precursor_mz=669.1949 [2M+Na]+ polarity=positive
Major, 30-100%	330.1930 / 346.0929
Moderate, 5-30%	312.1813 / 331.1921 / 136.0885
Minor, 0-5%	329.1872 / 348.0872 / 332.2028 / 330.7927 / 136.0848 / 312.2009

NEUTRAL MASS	323.1037
FORMULA	C15H18ClN3O3
FRAGMENTS	346.0929 C15H18ClN3NaO3+
SMILES	Cc1nc(CNc2ccc(C(=O)NCCO)c(Cl)c2)oc1C
INSTRUMENT	Bruker timsTOF Pro 2
COLLISION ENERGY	20/40/60 eV combined
CCS	246.6
